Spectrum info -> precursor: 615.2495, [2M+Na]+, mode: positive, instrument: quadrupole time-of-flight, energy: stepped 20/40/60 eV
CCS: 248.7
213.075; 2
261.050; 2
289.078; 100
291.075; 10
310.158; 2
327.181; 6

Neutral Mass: 296.1292
Formula: C15H21ClN2O2
Rdbe: 6
